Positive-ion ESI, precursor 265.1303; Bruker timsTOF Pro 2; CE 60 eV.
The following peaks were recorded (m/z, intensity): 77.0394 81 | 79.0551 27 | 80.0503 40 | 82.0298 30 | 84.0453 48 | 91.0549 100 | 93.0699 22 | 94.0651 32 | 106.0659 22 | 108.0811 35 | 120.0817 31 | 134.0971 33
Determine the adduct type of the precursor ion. [M+H]+
Formula: C12H16N4O3
Structure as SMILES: Cn1cc(C(=O)N2CCC3(C(=O)O)CCCC23)nn1
So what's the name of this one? rac-(3aR,6aS)-1-(1-methyl-1H-1,2,3-triazole-4-carbonyl)-octahydrocyclopenta[b]pyrrole-3a-carboxylic acid
